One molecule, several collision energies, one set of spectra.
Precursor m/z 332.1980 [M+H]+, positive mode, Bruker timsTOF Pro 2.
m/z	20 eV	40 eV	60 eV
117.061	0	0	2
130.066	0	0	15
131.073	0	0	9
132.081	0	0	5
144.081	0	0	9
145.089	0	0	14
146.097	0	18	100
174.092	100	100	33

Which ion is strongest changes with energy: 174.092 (C11H12NO+) at the low end, 146.097 (C10H12N+) at the high end.
Q: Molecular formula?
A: C18H25N3O3
Q: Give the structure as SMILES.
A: COCC1(C(N)=O)CCCN1Cc1ccc2c(c1)CCC(=O)N2C
